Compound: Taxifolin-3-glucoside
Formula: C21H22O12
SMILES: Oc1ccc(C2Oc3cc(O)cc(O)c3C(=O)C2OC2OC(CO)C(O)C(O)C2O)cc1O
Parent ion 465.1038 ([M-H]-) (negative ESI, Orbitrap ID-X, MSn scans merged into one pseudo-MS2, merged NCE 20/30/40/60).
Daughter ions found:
strong (>30%): 41.003 65.003 83.014 107.014 151.004 285.039
medium (5-30%): 57.034 63.024 123.045 125.024 133.029 150.032 151.040 152.011 175.040 178.998 199.040 465.102
weak (<5%): 122.037 135.045
